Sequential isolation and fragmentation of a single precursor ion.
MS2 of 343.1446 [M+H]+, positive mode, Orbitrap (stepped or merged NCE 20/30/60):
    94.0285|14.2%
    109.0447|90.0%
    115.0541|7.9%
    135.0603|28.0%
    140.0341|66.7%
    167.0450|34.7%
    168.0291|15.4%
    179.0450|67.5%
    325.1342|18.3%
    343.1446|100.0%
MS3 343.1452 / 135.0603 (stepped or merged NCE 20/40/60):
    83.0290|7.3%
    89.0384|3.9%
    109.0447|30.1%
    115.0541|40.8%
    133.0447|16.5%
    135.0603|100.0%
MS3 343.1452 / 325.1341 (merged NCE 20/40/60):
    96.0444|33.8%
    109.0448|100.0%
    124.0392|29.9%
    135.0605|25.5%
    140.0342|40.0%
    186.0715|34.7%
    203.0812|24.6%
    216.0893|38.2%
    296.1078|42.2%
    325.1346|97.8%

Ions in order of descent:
C19H20FN2O3+, minus C10H12N2O3 gives C9H8F+
C19H20FN2O3+, minus H2O gives C19H18FN2O2+
From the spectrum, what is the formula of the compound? C19H19FN2O3
SMILES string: O=C(O)c1cccc(C(=O)N2CCCCC2Cc2ccc(F)cc2)n1
